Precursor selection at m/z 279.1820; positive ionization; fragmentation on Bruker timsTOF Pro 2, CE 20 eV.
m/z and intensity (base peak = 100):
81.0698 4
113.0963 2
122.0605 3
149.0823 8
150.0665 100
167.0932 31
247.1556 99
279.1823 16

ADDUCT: [M+H]+
FORMULA: C14H22N4O2
SMILES: COC1(C(C)NC(=O)c2ccc(N(C)C)nn2)CCC1
